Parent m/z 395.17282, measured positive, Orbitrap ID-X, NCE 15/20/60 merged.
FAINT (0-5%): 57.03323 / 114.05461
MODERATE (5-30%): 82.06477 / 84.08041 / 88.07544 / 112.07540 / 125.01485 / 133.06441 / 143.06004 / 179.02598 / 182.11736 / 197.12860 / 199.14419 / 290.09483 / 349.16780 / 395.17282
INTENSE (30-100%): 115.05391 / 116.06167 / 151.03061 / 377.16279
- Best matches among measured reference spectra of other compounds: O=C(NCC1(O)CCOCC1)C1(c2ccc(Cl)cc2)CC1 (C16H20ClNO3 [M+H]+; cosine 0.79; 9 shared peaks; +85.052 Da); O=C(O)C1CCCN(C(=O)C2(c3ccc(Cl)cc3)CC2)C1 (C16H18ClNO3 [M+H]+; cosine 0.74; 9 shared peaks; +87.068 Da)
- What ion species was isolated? [M+H]+
- Formulas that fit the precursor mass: C11H23FN10O3S (-1.0 ppm), C20H27ClN2O4 (-1.0 ppm), C14H22N10O2S (+1.9 ppm); 56 CHNOPSFCl formulas within 5 ppm
- MolecularFormula: C20H27ClN2O4
- Notable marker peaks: 84.08041 = tetrahydropyridinium (piperidine type)
- Candidate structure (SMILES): CCC(O)(C(=O)N1CCC(C(=O)N2CCOCC2)CC1)c1cccc(Cl)c1
